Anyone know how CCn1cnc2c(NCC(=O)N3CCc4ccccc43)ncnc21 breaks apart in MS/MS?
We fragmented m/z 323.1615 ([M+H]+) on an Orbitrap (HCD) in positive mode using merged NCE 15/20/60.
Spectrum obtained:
119.0351   2 "C5H3N4+" / 121.0506   3 "C5H5N4+" / 148.0616   67 "C6H6N5+" / 176.0931   62 "C8H10N5+" / 204.0879   100 "C9H10N5O+" / 323.1614   13 "C17H19N6O+"
